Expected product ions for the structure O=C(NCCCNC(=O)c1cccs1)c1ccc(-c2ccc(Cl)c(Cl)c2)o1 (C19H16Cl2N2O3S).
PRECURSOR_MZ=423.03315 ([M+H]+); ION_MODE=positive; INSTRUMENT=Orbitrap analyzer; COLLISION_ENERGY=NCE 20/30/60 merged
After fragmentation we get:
110.98978=100 140.01628=2 167.06381=3 168.04786=23 182.97626=13 211.05371=53 238.96618=34 295.04037=12 296.02432=25 339.02964=3 423.03318=13
